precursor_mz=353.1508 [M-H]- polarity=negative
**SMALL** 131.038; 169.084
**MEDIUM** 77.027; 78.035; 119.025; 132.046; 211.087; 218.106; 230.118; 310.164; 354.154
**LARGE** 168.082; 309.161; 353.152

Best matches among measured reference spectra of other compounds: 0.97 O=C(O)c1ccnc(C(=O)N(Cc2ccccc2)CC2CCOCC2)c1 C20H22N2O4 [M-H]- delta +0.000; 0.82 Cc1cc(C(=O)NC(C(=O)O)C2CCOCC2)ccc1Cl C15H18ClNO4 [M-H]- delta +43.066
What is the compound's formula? C20H22N2O4
Precursor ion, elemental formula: C20H21N2O4-
What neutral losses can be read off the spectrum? CO2 (carbon dioxide) to 309.161
Structure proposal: O=C(O)c1cc(C(=O)N(Cc2ccccc2)CC2CCOCC2)ccn1
Which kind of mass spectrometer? Bruker timsTOF Pro 2
Which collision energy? 20/40/60 eV combined
Collision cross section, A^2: 192.4
